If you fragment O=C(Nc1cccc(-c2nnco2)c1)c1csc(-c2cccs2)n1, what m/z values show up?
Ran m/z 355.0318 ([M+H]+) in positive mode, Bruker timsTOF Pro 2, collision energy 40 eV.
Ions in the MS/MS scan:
large (over 30%): m/z 122.0068, 193.9736 [C8H4NOS2+]
medium (5 to 30%): m/z 165.9788 [C7H4NS2+]
small (up to 5%): m/z 124.0024, 167.9744, 337.0217 [C16H9N4OS2+]
